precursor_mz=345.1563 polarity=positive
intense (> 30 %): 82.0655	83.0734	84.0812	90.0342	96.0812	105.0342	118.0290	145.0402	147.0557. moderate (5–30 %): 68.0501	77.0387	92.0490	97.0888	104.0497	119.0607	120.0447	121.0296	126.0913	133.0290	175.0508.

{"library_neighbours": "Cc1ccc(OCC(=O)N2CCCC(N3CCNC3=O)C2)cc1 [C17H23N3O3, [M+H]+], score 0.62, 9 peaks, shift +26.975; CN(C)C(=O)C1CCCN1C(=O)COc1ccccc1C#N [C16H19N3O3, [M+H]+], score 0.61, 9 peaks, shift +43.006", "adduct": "[M+H]+", "candidate_formulas": "C17H20N4O4 (+1.7 ppm), C15H28ClF2O2P (+2.0 ppm), C14H26F2O5S (+6.2 ppm), C12H26F2N4OS2 (-7.5 ppm); 61 CHNOPSFCl formulas within 10 ppm", "formula": "C17H20N4O4", "fragments": "145.0402 C8H5N2O+, 118.0290 C7H4NO+, 90.0342 C6H4N+, 84.0812 C5H10N+, 82.0655 C5H8N+", "diagnostic_ions": "84.0812 = tetrahydropyridinium (piperidine type)", "smiles": "CC(=O)NC1CCCN(C(=O)COc2ccc(-c3nnco3)cc2)C1", "instrument": "Bruker timsTOF Pro 2", "collision_energy": "60 eV", "ccs": "172.6"}
